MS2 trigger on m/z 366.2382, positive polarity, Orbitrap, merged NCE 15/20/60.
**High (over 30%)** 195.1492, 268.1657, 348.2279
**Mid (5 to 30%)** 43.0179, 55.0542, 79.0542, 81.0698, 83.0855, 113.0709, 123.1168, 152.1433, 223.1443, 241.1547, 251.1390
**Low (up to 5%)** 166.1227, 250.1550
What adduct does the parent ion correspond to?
[M+H]+
Based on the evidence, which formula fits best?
C19H31N3O4
Resolved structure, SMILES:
CC1CC(C)(C)CC2(C1)NC(=O)N(CC(=O)NC(C)(CO)C1CC1)C2=O
